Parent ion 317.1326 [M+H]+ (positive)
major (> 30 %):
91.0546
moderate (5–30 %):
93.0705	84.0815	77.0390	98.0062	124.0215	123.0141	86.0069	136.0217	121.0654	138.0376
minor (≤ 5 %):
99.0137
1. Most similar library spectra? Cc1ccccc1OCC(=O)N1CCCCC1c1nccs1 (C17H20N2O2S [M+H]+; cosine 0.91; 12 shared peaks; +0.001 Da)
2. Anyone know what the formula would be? C17H20N2O2S
3. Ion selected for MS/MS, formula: C17H21N2O2S+
4. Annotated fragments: 93.0705 C7H9+, 91.0546 C7H7+, 84.0815 C5H10N+
5. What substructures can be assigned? amide; benzene ring; piperidine; thiazole
6. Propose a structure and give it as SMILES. Cc1ccc(OCC(=O)N2CCCCC2c2nccs2)cc1
7. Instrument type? Bruker timsTOF Pro 2
8. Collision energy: 60 eV
9. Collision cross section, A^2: 169.4
